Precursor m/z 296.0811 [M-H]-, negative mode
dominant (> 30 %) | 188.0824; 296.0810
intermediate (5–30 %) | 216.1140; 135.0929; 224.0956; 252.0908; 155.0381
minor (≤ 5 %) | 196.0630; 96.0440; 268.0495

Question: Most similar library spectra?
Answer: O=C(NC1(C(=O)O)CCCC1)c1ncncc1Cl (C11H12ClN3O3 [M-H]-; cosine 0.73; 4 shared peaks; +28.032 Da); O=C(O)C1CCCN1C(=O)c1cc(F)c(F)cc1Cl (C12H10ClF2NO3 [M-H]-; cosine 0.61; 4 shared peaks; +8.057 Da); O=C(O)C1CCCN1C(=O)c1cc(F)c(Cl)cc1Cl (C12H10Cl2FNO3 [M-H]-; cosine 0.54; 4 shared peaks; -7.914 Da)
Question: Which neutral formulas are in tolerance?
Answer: C13H16ClN3O3 (+1.2 ppm), C11H18ClF2N3S (+1.9 ppm), C7H16F4N3O3P (+6.2 ppm); 34 CHNOPSFCl formulas within 10 ppm
Question: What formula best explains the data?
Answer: C13H16ClN3O3
Question: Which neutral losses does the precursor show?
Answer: CO2 (carbon dioxide) to 252.0908
Question: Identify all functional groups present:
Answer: carboxylic acid; amide; pyrimidine; aryl chloride
Question: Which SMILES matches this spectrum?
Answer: OC(=O)C1(NC(=O)c2nc(C(C)C)ncc2Cl)CCC1
Question: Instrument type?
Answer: Bruker timsTOF Pro 2
Question: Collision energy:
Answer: 20 eV
Question: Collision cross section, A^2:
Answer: 174.0
